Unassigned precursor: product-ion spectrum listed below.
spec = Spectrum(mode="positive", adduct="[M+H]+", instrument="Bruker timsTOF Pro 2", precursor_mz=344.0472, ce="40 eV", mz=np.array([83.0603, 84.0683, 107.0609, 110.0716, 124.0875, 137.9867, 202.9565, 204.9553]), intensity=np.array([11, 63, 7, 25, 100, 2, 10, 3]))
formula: C13H14ClN3O4S
smiles: Cc1nn(C)c(C)c1NS(=O)(=O)c1ccc(Cl)c(C(=O)O)c1
